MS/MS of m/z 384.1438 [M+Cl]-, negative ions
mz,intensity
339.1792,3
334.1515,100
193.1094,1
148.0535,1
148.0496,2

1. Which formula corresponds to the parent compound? C16H23N5O4
2. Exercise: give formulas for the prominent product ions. 334.1515 C15H20N5O4-
3. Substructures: amide; alcohol; methoxy; tertiary amine; morpholine; imidazole
4. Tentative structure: N(CC(O)CN1CCOCC1)C(=O)c1c(C)nc2ccc(OC)nn12
5. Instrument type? Bruker timsTOF Pro 2
6. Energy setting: 20/40/60 eV combined
7. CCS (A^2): 265.5
